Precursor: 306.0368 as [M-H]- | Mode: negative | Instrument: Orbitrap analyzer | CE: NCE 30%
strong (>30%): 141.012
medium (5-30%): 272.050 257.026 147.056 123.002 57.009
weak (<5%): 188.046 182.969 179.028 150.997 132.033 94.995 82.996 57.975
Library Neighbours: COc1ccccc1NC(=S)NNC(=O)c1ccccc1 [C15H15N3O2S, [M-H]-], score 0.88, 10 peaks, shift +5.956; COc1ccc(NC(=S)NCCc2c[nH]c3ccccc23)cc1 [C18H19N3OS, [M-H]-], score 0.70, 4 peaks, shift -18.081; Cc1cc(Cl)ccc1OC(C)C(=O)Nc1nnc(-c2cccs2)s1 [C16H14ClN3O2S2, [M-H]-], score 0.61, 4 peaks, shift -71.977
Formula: C13H13N3O2S2
Smiles: COc1ccc(NC(=S)NNC(=O)c2cccs2)cc1
